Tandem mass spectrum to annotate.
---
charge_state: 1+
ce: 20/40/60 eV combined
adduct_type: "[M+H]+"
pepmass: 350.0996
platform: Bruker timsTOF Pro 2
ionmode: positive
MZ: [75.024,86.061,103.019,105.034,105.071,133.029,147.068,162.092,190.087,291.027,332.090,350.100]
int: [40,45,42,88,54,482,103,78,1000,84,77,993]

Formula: C16H19N3O2S2
Groups: amide, thioether, benzene ring, thiazole
Name: N1-ethyl-N1-methyl-N3-[4-methyl-5-(methylsulfanyl)-1,3-thiazol-2-yl]benzene-1,3-dicarboxamide
Smiles: N(C)(CC)C(=O)c1cccc(C(=O)Nc2nc(C)c(SC)s2)c1
